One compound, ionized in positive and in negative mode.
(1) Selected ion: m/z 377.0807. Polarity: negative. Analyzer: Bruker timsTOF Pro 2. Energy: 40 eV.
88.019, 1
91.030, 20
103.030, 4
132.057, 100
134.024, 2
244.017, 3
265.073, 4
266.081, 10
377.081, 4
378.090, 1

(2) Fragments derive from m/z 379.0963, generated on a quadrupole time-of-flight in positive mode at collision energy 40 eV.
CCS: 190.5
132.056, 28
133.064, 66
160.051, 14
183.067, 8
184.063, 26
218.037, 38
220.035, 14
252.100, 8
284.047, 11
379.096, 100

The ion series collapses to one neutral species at 378.0880 from 377.0807 as [M-H]-; 378.0890 from 379.0963 as [M+H]+.
- Give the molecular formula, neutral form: C20H15ClN4O2
- Peak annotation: from the [M+H]+ precursor, 218.037 C12H9ClNO+, 160.051 C8H6N3O+, 132.056 C7H6N3+
- Compound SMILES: Cc1nnc2ccc(C(=O)Nc3ccc(Oc4ccccc4Cl)cc3)cn12
